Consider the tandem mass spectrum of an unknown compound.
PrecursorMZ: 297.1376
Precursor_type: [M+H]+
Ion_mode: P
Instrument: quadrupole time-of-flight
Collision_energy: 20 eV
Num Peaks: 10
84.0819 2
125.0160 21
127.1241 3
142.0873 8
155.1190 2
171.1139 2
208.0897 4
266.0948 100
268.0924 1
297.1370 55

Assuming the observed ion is [M+H]+, M is 297.1376 - 1.0073 = 296.1303 Da.
Of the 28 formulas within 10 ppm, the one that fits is C15H21ClN2O2 (+3.9 ppm, RDBE 6).
Fragment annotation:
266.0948 C14H17ClNO2+, loss of methylamine (CH5N)
208.0897 C12H15ClN+, loss of C3H7NO2
142.0873 C7H12NO2+, loss of C8H10ClN
127.1241 C7H15N2+, loss of C8H7ClO2
125.0160 C7H6Cl+, loss of C8H16N2O2; chlorobenzyl
Each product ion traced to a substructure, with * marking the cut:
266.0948 *CC1CCCN1C(=O)COCc1ccccc1Cl
125.0160 *Cc1ccccc1Cl
Taken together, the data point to CNCC1CCCN1C(=O)COCc1ccccc1Cl (C15H21ClN2O2).
